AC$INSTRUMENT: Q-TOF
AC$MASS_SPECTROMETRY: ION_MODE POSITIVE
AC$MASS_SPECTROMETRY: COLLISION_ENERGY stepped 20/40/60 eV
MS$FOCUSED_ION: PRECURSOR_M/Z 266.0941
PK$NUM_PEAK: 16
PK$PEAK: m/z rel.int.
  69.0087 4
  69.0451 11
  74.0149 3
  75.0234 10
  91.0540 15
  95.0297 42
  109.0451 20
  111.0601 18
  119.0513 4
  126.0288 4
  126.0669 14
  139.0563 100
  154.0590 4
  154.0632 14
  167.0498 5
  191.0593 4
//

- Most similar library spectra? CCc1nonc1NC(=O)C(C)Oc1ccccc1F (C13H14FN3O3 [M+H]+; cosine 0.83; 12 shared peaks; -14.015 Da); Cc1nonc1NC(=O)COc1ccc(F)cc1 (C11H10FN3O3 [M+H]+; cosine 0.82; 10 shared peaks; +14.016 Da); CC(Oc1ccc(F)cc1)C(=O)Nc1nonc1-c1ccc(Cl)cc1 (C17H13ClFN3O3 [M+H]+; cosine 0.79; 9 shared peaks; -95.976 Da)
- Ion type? [M+H]+
- Neutral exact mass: 265.0863
- Candidate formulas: C7H15F4N3OS (-1.4 ppm), C12H12FN3O3 (+2.1 ppm), C20H11N (-8.8 ppm); 24 CHNOPSFCl formulas within 10 ppm
- Composition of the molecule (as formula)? C12H12FN3O3
- Can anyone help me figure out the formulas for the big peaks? 167.0498 C9H8FO2+; 154.0590 C6H8N3O2+; 139.0563 C8H8FO+; 111.0601 C7H8F+; 109.0451 C7H6F+; 95.0297 C6H4F+; 91.0540 C7H7+; 75.0234 C6H3+
- How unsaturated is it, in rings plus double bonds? 8
- Detected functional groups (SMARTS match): amide; benzene ring; aryl fluoride
- Putative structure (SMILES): c1cc(OC(C)C(=O)Nc2nonc2C)ccc1F
- Compound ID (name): 2-(4-fluorophenoxy)-N-(4-methyl-1,2,5-oxadiazol-3-yl)propanamide
